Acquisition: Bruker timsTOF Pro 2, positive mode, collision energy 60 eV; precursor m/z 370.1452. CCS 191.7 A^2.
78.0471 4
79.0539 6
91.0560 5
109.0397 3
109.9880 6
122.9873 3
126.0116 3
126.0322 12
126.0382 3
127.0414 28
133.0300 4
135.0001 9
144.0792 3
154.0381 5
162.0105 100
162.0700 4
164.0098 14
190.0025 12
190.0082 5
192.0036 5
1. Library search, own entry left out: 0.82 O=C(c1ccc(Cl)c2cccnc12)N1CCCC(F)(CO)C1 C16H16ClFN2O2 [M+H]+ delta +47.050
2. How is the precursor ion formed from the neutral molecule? [M+Na]+
3. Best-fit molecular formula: C19H25NO3S
4. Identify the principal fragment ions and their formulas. 190.0082 C10H6O2S+; 162.0105 C7H7NaOS+; 126.0322 C7H5NNa+; 79.0539 C6H7+; 78.0471 C6H6+
5. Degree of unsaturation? 8
6. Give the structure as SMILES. O=C(CSc1ccc2c(c1)OCCO2)N1CCCC2CCCCC21
